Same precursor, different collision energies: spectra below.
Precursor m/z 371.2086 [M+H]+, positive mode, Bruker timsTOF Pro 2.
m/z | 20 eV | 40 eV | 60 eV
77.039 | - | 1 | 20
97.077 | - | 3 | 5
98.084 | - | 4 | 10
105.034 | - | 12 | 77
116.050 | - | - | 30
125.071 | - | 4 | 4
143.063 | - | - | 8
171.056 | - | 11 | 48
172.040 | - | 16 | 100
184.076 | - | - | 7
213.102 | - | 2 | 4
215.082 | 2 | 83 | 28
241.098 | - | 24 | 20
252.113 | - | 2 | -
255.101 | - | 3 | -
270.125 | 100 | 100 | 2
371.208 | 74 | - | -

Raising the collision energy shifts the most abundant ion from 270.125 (C15H16N3O2+) to 172.040 (C10H6NO2+).
formula	C20H26N4O3
smiles	CCN(CC)C(=O)CN1CCN(C(=O)c2cc(-c3ccccc3)on2)CC1
